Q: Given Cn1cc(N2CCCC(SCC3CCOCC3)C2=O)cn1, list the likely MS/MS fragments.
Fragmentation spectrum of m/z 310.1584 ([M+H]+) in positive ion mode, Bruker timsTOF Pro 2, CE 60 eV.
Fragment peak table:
79.055 3 C6H7+
81.046 4 C4H5N2+
81.071 4 C6H9+
85.011 2 C4H5S+
87.026 2 C4H7S+
92.051 3
95.061 7 C5H7N2+
96.056 6 C4H6N3+
97.065 8 C6H9O+
99.081 3 C6H11O+
108.057 59 C5H6N3+
109.077 4 C6H9N2+
110.072 13 C5H8N3+
134.072 3 C7H8N3+
148.088 10 C8H10N3+
150.104 100 C8H12N3+
178.098 22 C9H12N3O+
179.105 2
